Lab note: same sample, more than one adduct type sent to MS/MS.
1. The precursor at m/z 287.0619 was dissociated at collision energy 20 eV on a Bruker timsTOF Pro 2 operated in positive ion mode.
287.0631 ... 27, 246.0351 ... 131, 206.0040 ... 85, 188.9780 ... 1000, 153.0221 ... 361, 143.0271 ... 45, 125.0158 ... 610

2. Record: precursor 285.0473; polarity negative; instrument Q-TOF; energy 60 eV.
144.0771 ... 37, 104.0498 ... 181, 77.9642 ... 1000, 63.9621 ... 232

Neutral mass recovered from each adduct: 286.0546 from 287.0619 as [M+H]+, 286.0546 from 285.0473 as [M-H]-.
Q: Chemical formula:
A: C12H15ClN2O2S
Q: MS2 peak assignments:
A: from the [M+H]+ precursor, 246.0351 C10H13ClNO2S+; 206.0040 C7H9ClNO2S+; 188.9780 C7H6ClO2S+; 143.0271 C5H7N2OS+; 125.0158 C7H6Cl+
Q: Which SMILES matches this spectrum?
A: CCC(CC#N)NS(=O)(=O)c1cc(C)ccc1Cl
